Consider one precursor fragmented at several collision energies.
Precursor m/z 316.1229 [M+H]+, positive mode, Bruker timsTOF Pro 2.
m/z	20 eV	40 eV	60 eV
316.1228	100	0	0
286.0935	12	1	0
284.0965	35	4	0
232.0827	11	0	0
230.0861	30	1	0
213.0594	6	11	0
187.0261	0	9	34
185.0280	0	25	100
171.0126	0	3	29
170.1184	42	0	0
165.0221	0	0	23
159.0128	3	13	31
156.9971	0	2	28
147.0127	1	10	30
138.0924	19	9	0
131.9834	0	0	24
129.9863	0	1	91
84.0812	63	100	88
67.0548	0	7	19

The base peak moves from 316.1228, C14H20ClFN3O2+, at the lowest energy to 185.0280, C8H7ClFN2+, at the highest.
{"fragments": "284.0965 C13H16ClFN3O+, 230.0861 C10H14ClFN3+, 213.0594 C10H11ClFN2+, 185.0280 C8H7ClFN2+, 171.0126 C7H5ClFN2+, 170.1184 C9H16NO2+, 159.0128 C6H5ClFN2+, 156.9971 C6H3ClFN2+", "formula": "C14H19ClFN3O2", "smiles": "N(c1ncc(Cl)cc1F)C1CCN(C(=O)CCOC)CC1"}
